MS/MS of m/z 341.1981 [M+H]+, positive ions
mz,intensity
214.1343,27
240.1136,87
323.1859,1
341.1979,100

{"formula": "C19H24N4O2", "fragments": "240.1136 C14H14N3O+; 214.1343 C13H16N3+", "smiles": "Cc1c(C2CC2)nn(-c2ccccc2)c1NC(=O)NCC1(O)CCC1", "name": "1-(3-cyclopropyl-4-methyl-1-phenyl-1H-pyrazol-5-yl)-3-[(1-hydroxycyclobutyl)methyl]urea", "instrument": "Bruker timsTOF Pro 2", "collision_energy": "20 eV", "ccs": "186.7"}
